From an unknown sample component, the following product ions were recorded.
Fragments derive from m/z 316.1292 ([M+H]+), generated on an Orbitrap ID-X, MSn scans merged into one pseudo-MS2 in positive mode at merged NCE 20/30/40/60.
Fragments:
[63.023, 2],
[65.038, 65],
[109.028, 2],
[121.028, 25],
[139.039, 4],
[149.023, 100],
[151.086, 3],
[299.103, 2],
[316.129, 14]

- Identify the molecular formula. C16H17N3O4
- Proposed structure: Nc1cc(C2CCN(C(=O)c3ccc4c(c3)OCO4)CC2)no1
- Identity: 3-[1-(2H-1,3-BENZODIOXOLE-5-CARBONYL)PIPERIDIN-4-YL]-1,2-OXAZOL-5-AMINE
